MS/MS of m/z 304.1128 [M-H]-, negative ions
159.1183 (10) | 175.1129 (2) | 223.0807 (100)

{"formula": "C15H19N3O2S", "precursor_ion": "C15H18N3O2S-", "rdbe": "8", "groups": "sulfone, benzene ring", "smiles": "O=S(=O)(Cc1c[nH]nn1)c1ccc(C2CCCCC2)cc1", "instrument": "Bruker timsTOF Pro 2", "collision_energy": "20/40/60 eV combined", "ccs": "189.2"}
